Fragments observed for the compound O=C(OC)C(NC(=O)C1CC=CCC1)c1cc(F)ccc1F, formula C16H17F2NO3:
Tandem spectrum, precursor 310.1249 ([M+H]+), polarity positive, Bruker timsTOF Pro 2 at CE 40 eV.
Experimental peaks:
77.039	5	C6H5+
79.055	28
81.071	100	C6H9+
127.036	4	C7H5F2+
142.047	39	C7H6F2N+
157.047	63	C8H7F2O+
185.042	7	C9H7F2O2+
CCS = 166.8
